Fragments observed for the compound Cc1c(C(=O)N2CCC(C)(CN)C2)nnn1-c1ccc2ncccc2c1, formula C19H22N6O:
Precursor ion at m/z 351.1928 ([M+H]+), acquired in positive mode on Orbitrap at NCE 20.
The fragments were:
84.081 <0.03>(C5H10N+) 96.081 <0.04>(C6H10N+) 98.096 <0.19>(C6H12N+) 115.123 <0.09>(C6H15N2+) 141.102 <0.06>(C7H13N2O+) 179.118 <0.04> 183.092 <0.16> 199.086 <0.03> 209.071 <0.32> 211.087 <0.13> 226.097 <0.08> 240.113 <0.26> 294.160 <0.02> 323.186 <0.11> 351.192 <1.00>(C19H23N6O+)
